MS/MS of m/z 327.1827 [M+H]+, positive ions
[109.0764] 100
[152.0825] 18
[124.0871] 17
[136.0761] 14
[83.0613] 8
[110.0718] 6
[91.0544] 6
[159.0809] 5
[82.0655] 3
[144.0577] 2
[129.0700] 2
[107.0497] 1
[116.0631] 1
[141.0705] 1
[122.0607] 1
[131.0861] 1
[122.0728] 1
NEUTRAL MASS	326.1743
CANDIDATE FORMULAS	C9H24FN8O2P (+3.2 ppm), C18H22N4O2 (+3.5 ppm), C10H27ClN8S (-4.2 ppm), C15H23F5N2 (-8.3 ppm); 31 CHNOPSFCl formulas within 10 ppm
FORMULA	C18H22N4O2
PRECURSOR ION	C18H23N4O2+
FRAGMENTS	152.0825 C7H10N3O+; 124.0871 C6H10N3+; 109.0764 C6H9N2+
DIAGNOSTIC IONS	91.0544 = benzyl/tropylium
NAME	3-[1-(1-methyl-1H-pyrazol-4-yl)ethyl]-1-{1-[3-(prop-2-yn-1-yloxy)phenyl]ethyl}urea
SMILES	C(C)(NC(=O)NC(C)c1cnn(C)c1)c1cccc(OCC#C)c1
INSTRUMENT	Bruker timsTOF Pro 2
COLLISION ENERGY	40 eV
CCS	170.7
